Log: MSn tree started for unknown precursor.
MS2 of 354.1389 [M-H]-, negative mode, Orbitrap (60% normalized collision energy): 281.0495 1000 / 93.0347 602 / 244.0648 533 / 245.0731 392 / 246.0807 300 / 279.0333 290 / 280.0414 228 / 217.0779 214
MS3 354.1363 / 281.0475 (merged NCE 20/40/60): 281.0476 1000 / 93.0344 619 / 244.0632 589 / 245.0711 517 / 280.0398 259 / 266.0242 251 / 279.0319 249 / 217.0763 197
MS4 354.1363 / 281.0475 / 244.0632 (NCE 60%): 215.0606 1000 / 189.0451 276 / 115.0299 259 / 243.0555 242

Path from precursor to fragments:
C20H21ClN3O-, minus C4H11N gives C16H10ClN2O-, minus ClH2 gives C16H8N2O-
Molecular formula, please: C20H22ClN3O
Chemical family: Quinolines and derivatives / Aminoquinolines and derivatives
Q: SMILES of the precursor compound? CCN(CC)Cc1cc(Nc2ccnc3cc(Cl)ccc23)ccc1O
What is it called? amodiaquine
